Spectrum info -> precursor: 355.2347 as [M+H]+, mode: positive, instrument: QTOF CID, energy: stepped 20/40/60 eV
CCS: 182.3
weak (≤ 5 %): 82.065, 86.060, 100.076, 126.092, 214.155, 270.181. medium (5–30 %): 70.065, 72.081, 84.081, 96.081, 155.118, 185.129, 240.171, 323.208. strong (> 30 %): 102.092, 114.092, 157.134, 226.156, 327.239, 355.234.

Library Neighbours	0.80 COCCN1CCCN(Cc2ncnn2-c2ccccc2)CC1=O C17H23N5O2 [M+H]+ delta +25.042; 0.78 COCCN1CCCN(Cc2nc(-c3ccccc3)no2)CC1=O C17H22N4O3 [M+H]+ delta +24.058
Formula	C17H30N4O4
Fragments	327.239 C16H31N4O3+; 114.092 C6H12NO+; 102.092 C5H12NO+
Smiles	COCCN1CCCN(CC(=O)N2CCCC(NC(C)=O)C2)CC1=O
Name	N-(1-{2-[4-(2-methoxyethyl)-3-oxo-1,4-diazepan-1-yl]acetyl}piperidin-3-yl)acetamide
